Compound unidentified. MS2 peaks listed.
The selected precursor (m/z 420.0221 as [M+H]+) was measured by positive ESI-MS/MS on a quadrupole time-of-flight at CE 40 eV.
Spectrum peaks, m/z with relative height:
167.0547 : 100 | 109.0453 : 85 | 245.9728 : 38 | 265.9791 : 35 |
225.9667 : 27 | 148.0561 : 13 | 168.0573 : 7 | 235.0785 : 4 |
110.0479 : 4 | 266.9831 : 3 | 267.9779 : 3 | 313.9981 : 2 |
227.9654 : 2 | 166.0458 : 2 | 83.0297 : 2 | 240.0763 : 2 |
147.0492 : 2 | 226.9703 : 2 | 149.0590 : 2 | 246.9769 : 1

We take [M+H]+, so the intact neutral weighs 420.0221 - 1.0073 = 419.0148 Da.
The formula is C17H14BrF4NO2 (+1.0 ppm, RDBE 9).
So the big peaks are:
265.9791 C9H8BrF3N+, loss of C8H7FO2
245.9728 C9H7BrF2N+, loss of C8H8F2O2
148.0561 C9H7FN+, loss of C8H8BrF3O2
109.0453 C7H6F+, loss of C10H9BrF3NO2; fluorobenzyl
Substructure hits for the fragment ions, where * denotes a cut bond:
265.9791 *CC(N*)c1ccc(Br)cc1C(F)(F)F
109.0453 *Cc1ccc(F)cc1
Hence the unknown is O=C(Cc1ccc(F)cc1)NC(CO)c1ccc(Br)cc1C(F)(F)F, corresponding to C17H14BrF4NO2.
